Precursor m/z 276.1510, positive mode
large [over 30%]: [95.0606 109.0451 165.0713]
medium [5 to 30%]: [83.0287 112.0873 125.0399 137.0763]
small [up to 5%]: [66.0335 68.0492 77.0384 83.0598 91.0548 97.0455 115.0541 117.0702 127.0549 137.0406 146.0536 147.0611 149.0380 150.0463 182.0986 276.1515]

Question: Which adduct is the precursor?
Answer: [M+H]+
Question: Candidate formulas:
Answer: C15H18FN3O (+1.2 ppm), C18H17N3 (+5.4 ppm), C14H23ClFNO (-5.4 ppm), C15H21N3S (-6.9 ppm), C9H20F3N3O3 (-7.1 ppm); 12 CHNOPSFCl formulas within 10 ppm
Question: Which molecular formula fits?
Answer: C15H18FN3O
Question: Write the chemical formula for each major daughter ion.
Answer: 165.0713 C10H10FO+, 109.0451 C7H6F+, 95.0606 C5H7N2+
Question: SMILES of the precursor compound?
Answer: Cc1n[nH]cc1CNC1CCCOc2ccc(F)cc21
Question: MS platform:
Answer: Bruker timsTOF Pro 2
Question: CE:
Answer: 20/40/60 eV combined
Question: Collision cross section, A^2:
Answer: 164.1
